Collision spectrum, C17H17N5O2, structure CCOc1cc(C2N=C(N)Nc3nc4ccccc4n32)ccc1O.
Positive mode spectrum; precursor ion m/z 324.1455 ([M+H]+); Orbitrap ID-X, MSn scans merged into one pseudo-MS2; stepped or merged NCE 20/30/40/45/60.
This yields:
Ion m/z	I
65.0385	59
90.0337	39
92.0494	24
93.0334	28
105.0446	37
111.0440	41
132.0555	54
138.0548	79
159.0664	88
166.0862	100
221.0822	24
324.1449	41
